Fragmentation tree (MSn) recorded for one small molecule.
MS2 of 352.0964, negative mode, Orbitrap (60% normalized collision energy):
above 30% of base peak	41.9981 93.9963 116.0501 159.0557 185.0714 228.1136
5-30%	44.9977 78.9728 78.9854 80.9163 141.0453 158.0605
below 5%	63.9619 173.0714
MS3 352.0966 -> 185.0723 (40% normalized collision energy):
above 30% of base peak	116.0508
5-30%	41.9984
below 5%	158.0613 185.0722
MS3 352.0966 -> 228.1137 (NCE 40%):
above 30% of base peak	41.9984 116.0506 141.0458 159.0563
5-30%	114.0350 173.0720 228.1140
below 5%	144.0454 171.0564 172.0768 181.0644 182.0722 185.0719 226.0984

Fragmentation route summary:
C15H18N3O5S- -(C4H9NO4S)-> C11H9N2O-
C15H18N3O5S- -(C2H4O4S)-> C13H14N3O-
1. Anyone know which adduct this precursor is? [M+HCOO]-
2. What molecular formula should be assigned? C14H17N3O3S
3. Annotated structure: c1ccc2cc[nH]c2c1C(=O)N1CCN(S(C)(=O)=O)CC1
